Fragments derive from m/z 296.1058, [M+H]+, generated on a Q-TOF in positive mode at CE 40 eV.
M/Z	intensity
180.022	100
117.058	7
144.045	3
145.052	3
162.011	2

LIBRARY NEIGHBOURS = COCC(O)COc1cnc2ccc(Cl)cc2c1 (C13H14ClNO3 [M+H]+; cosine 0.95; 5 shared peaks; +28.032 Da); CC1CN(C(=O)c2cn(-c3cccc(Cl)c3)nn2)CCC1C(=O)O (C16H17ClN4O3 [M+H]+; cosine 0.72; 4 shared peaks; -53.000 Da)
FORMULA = C15H18ClNO3
FRAGMENTS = 180.022 C9H7ClNO+, 117.058 C8H7N+
SMILES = CC(C)OCC(O)COc1cnc2ccc(Cl)cc2c1
